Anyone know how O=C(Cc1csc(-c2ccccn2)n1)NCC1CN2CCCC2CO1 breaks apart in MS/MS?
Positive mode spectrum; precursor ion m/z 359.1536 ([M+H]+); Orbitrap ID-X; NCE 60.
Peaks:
44.9794 <4>  67.0542 <2>[C5H7+]  70.0650 <5>[C4H8N+]  70.9949 <34>  84.0807 <7>[C5H10N+]  96.0807 <11>[C6H10N+]  98.0964 <8>[C6H12N+]  98.9898 <3>  105.0447 <13>  112.1121 <8>[C7H14N+]  114.0913 <11>[C6H12NO+]  128.1070 <4>[C7H14NO+]  138.0913 <3>[C8H12NO+]  140.1070 <45>[C8H14NO+]  157.1336 <9>[C8H17N2O+]  175.0326 <100>[C9H7N2S+]  177.0483 <2>[C9H9N2S+]  203.0275 <88>[C10H7N2OS+]  205.0433 <5>[C10H9N2OS+]
